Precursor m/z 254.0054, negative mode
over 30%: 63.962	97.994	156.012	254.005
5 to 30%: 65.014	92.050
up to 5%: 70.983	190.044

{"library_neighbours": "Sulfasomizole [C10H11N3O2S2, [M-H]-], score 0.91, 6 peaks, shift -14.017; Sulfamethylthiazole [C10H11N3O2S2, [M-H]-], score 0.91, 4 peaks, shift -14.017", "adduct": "[M-H]-", "formula": "C9H9N3O2S2", "name": "sulfathiazole", "smiles": "Nc1ccc(S(=O)(=O)Nc2nccs2)cc1", "instrument": "Orbitrap ID-X", "collision_energy": "NCE 20/30/60 merged"}
